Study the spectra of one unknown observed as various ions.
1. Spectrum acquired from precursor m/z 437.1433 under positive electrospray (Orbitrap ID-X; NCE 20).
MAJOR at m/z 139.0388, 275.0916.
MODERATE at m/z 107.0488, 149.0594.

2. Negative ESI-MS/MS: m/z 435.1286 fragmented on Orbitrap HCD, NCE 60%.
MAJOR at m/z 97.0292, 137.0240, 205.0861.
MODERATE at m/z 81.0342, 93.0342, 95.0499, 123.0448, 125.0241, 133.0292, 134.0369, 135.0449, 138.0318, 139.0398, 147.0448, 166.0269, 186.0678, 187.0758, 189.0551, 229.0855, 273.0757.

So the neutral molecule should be 436.1360 from 437.1433 as [M+H]+; 436.1359 from 435.1286 as [M-H]-.
{"formula": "C21H24O10", "fragments": "from the [M-H]- precursor, 189.0551 C11H9O3-; 187.0758 C12H11O2-; 137.0240 C7H5O3-; 97.0292 C5H5O2-; 93.0342 C6H5O-", "class": "Flavonoids / Flavonoid glycosides", "smiles": "C1(O)C(CO)OC(Oc2cc(O)c3c(c2)OC(c2ccc(O)cc2)C(O)C3)C(O)C1O", "reported_from": "Wisteria floribunda"}
